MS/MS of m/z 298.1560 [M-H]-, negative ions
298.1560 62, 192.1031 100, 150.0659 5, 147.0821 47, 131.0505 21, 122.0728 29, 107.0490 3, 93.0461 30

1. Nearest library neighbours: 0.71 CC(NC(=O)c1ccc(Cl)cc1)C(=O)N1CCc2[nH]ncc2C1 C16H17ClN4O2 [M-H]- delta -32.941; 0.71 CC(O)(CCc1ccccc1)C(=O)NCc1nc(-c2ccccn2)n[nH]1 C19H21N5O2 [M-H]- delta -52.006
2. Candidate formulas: C17H21N3O2 (-0.3 ppm), C14H25ClF3N (+1.7 ppm), C12H24F3N3S (-3.4 ppm), C16H26ClNO2 (-6.5 ppm), C15H20F3N3 (+7.8 ppm); 23 CHNOPSFCl formulas within 10 ppm
3. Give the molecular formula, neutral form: C17H21N3O2
4. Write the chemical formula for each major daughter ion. 192.1031 C11H14NO2-; 147.0821 C10H11O-; 93.0461 C5H5N2-
5. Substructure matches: amide; alcohol; benzene ring; pyrazole
6. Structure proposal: OC(C)(CCc1ccccc1)C(=O)N1CCc2[nH]ncc2C1
7. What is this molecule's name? 2-hydroxy-2-methyl-4-phenyl-1-{1H,4H,5H,6H,7H-pyrazolo[4,3-c]pyridin-5-yl}butan-1-one
8. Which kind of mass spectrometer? Bruker timsTOF Pro 2
9. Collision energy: 20/40/60 eV combined
10. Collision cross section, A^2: 171.5
